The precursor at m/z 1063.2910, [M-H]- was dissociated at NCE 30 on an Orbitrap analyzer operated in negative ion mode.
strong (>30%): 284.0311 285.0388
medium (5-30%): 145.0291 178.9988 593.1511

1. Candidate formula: C48H56O27
2. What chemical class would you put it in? Flavonoid glycosides
3. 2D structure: CC1OC(OC2C(Oc3c(-c4ccc(O)cc4)oc4cc(OC5OC(CO)C(O)C(OC6OC(CO)C(O)C(O)C6O)C5OC(=O)C=Cc5ccc(O)cc5)cc(O)c4c3=O)OC(CO)C(O)C2O)C(O)C(O)C1O
4. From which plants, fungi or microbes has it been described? Allium ursinum
